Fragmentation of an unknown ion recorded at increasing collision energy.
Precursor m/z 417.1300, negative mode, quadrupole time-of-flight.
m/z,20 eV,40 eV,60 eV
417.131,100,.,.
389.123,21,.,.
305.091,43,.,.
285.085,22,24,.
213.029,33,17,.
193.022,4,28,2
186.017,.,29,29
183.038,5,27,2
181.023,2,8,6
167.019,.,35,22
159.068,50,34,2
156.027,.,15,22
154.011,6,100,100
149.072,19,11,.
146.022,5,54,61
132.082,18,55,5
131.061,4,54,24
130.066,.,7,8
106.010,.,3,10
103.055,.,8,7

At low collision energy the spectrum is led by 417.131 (C19H16F3N6O2-); at high energy, 154.011 (C7H2F2NO-) takes over.
Adduct: [M-H]-
Fragments: 213.029 C9H4F3N2O-, 193.022 C9H3F2N2O-, 186.017 C8H3F3NO-, 183.038 C8H5F2N2O-, 159.068 C8H7N4-, 156.027 C7H4F2NO-, 154.011 C7H2F2NO-, 146.022 C6H3F3N-
Formula: C19H17F3N6O2
Smiles: Cc1ccc(-c2nnn(C(C)C(=O)NCC(=O)Nc3ccc(F)c(F)c3F)n2)cc1
